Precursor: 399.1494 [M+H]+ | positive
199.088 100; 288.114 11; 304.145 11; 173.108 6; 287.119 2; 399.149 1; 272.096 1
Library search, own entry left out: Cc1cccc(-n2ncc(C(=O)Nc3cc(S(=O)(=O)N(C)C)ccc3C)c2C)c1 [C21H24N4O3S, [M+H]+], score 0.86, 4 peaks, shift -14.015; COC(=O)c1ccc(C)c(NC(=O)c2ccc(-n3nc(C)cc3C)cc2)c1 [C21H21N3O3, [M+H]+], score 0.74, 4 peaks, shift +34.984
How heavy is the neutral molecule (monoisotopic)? 398.1413
Candidate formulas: C11H24FN8O3PS (+1.9 ppm), C20H22N4O3S (+2.2 ppm), C13H25F3O10 (+5.4 ppm); 147 CHNOPSFCl formulas within 10 ppm
What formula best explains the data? C20H22N4O3S
Formula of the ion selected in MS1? C20H23N4O3S+
Compound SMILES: c1(S(=O)(=O)NC)cc(NC(=O)c2c(C)nn(-c3ccccc3)c2C)ccc1C
Which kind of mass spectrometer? Bruker timsTOF Pro 2
Which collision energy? 40 eV
CCS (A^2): 189.0
